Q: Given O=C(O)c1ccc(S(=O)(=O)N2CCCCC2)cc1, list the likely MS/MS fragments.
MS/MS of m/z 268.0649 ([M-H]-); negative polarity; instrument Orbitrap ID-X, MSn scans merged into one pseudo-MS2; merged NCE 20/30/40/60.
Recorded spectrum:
61.9704/7 NOS-
63.9623/100 O2S-
64.9701/27 HO2S-
78.9732/12 HNO2S-
79.9810/7 H2NO2S-
92.0504/21
93.0344/5 C6H5O-
141.0013/39 C6H5O2S-
148.0435/15 C5H10NO2S-
156.0122/38 C6H6NO2S-
224.0745/32 C11H14NO2S-
268.0643/12 C12H14NO4S-
